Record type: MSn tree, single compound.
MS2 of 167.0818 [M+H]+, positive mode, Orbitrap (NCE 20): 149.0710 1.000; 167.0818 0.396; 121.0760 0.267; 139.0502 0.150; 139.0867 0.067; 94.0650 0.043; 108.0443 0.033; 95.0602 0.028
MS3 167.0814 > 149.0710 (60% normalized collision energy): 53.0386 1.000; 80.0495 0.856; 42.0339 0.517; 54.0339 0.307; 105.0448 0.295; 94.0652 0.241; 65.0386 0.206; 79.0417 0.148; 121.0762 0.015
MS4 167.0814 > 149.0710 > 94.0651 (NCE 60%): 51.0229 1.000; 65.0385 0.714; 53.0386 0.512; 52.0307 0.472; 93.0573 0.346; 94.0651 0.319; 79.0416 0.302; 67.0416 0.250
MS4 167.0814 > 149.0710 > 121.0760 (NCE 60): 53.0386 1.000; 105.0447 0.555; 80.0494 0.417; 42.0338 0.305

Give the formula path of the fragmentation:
C8H11N2O2+ -(H2O)-> C8H9N2O+ -(C2HNO)-> C6H8N+
C8H11N2O2+ -(H2O)-> C8H9N2O+ -(CO)-> C7H9N2+
{"formula": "C8H10N2O2", "smiles": "Cn1cc(C(=O)O)c(C2CC2)n1"}
